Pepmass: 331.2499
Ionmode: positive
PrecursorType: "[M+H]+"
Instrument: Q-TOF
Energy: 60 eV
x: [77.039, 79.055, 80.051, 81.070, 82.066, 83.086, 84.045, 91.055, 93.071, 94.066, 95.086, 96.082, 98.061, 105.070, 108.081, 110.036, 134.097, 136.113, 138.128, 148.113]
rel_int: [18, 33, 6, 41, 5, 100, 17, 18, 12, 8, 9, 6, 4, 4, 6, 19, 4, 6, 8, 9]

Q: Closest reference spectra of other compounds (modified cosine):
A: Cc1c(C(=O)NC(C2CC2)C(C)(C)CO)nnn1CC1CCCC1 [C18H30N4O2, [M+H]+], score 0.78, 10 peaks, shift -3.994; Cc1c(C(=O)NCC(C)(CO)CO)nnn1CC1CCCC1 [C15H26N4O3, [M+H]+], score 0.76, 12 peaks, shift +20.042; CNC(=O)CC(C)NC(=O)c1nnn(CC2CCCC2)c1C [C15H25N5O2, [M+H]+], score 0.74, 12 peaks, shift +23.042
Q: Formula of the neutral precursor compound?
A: C19H30N4O
Q: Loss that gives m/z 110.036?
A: C15H27N
Q: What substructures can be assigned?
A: amide, pyrrolidine
Q: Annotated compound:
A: 1-(cyclopentylmethyl)-4-(2-cyclopentylpyrrolidine-1-carbonyl)-5-methyl-1H-1,2,3-triazole
Q: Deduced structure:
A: Cc1c(C(=O)N2CCCC2C2CCCC2)nnn1CC1CCCC1
